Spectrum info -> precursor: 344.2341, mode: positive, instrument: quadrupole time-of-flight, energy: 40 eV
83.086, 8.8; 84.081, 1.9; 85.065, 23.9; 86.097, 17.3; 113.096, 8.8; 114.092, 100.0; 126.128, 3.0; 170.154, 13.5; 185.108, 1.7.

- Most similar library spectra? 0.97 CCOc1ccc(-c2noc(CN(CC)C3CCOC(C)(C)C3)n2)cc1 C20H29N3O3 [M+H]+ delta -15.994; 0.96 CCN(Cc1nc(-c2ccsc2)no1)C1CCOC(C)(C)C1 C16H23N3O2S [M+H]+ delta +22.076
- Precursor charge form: [M+H]+
- Predicted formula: C20H29N3O2
- Identify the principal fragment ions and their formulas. 114.092 C6H12NO+, 86.097 C5H12N+, 85.065 C5H9O+
- Putative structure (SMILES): CCc1ccc(-c2noc(CN(CC)C3CCOC(C)(C)C3)n2)cc1
- Compound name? N-ethyl-N-{[3-(4-ethylphenyl)-1,2,4-oxadiazol-5-yl]methyl}-2,2-dimethyloxan-4-amine
